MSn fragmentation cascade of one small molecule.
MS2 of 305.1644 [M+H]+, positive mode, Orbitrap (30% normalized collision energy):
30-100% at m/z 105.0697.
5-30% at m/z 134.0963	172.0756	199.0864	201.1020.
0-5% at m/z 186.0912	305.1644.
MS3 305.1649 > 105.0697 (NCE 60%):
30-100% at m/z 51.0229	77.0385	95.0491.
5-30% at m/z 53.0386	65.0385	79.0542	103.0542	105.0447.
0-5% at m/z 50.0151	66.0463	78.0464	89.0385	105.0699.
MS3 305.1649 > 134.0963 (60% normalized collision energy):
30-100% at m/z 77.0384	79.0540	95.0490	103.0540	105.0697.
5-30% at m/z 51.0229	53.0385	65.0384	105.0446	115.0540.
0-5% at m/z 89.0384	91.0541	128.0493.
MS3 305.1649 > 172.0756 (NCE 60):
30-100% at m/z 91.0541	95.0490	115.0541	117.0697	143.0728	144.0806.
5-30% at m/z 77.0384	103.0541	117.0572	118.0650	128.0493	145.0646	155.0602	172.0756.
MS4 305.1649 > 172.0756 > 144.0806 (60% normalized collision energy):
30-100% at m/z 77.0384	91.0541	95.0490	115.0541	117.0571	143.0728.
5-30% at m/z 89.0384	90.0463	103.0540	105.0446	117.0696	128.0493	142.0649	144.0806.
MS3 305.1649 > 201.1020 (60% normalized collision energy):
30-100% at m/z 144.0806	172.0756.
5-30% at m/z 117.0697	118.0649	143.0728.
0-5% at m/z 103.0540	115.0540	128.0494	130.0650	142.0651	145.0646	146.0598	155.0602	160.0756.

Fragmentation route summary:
C20H21N2O+ -(C12H12N2O)-> C8H9+
C20H21N2O+ -(C11H9NO)-> C9H12N+
C20H21N2O+ -(C9H11N)-> C11H10NO+ -(CO)-> C10H10N+
C20H21N2O+ -(C8H8)-> C12H13N2O+
{"formula": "C20H20N2O", "smiles": "Cc1ccc(CN2CCc3[nH]c4ccccc4c(=O)c3C2)cc1"}
